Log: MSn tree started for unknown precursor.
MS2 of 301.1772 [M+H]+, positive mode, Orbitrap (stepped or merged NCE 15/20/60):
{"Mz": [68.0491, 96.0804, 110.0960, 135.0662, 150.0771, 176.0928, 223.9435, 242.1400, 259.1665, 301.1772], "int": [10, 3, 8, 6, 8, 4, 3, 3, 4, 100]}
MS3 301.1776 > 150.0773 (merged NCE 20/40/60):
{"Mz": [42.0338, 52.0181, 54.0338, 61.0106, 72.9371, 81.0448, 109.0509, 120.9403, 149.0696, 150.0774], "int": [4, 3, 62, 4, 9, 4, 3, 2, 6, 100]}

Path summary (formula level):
C15H21N6O+ -(C9H13NO)-> C6H8N5+
Formula	C15H20N6O
Smiles	CC(=O)N1CC2CC(C)N(c3ccc4nnc(C)n4n3)C2C1
